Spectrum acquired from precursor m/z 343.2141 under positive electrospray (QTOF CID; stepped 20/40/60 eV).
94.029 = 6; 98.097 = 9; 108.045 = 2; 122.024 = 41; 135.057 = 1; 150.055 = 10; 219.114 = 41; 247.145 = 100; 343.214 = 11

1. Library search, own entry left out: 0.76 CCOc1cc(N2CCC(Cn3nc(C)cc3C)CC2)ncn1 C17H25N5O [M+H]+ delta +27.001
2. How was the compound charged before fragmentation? [M+H]+
3. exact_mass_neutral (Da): 342.2056
4. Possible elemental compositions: C19H26N4O2 (+3.6 ppm), C24H26N2 (-8.1 ppm), C12H23FN10O (+8.2 ppm); 31 CHNOPSFCl formulas within 10 ppm
5. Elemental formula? C19H26N4O2
6. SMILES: CCOc1ccc(C(=O)N2CCCCC2Cn2nc(C)cc2C)cn1
